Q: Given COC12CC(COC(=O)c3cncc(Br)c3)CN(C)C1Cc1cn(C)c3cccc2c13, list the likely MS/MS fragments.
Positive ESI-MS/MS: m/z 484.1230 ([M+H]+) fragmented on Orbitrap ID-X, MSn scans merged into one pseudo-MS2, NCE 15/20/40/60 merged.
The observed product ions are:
168.0807 22
170.0964 9
181.0885 14
182.0963 50
194.0962 12
196.0993 26
205.0884 14
206.0962 10
207.0915 10
208.1119 18
210.1277 7
211.1228 44
220.1118 18
221.1072 47
223.1228 16
235.1227 52
236.1305 24
249.1382 12
251.1539 73
452.0966 100
